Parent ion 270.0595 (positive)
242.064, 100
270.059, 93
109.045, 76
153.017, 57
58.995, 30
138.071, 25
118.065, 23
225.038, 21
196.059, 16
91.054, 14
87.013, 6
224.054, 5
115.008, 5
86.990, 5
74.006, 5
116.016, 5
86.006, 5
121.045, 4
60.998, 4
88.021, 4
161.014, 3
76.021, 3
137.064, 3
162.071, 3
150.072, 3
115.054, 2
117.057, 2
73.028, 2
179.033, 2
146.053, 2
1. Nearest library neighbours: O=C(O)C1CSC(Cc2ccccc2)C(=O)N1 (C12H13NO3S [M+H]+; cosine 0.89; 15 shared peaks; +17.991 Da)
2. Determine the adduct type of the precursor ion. [M+H]+
3. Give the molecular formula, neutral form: C12H12FNO3S
4. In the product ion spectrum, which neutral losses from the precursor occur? CO (carbon monoxide) to 242.064
5. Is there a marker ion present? 109.045 = fluorobenzyl; 91.054 = benzyl/tropylium
6. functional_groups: carboxylic acid; lactam; thioether; benzene ring; aryl fluoride
7. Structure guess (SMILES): c1ccc(F)c(CC2SCC(C(=O)O)NC2=O)c1
8. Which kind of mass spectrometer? Orbitrap ID-X
9. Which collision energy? NCE 15/20/30/60 merged
